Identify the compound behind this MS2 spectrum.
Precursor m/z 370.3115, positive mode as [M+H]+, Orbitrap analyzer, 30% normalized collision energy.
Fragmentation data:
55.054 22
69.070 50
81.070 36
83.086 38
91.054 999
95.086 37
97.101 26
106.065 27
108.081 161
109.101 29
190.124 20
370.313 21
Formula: C25H39NO
Np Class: Fatty acids; Fatty amides; N-acyl amines
Smiles: CCCCCC=CCC=CCCCCCCCC(=O)NCc1ccccc1
Name: N-Benzyl Linoleamide
